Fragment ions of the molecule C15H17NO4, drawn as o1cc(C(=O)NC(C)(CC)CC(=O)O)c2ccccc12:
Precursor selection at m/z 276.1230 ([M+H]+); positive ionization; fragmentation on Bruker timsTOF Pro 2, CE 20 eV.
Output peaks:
72.081,10 C4H10N+
73.065,3 C4H9O+
97.065,38 C6H9O+
114.092,5 C6H12NO+
115.076,3 C6H11O2+
119.050,4 C8H7O+
145.029,100 C9H5O2+
162.056,100 C9H8NO2+
216.102,17 C13H14NO2+
258.112,18 C15H16NO3+
276.121,2
Collision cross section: 160.4
